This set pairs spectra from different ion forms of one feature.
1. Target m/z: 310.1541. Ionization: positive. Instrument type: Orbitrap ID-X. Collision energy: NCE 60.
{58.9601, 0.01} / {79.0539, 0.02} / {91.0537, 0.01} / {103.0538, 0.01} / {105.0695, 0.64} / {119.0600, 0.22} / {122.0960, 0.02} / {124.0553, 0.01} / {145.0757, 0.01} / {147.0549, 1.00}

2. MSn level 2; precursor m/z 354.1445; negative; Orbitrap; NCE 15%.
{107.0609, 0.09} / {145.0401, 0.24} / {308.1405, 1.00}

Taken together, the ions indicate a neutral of 309.1468 from 310.1541 as [M+H]+; 309.1463 from 354.1445 as [M+HCOO]-.
1. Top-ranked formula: C18H19N3O2
2. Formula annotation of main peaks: from the [M+H]+ precursor, 147.0549 C8H7N2O+; 119.0600 C7H7N2+; 105.0695 C8H9+
3. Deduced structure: O=C(CC1Nc2ccccc2NC1=O)NCCc1ccccc1
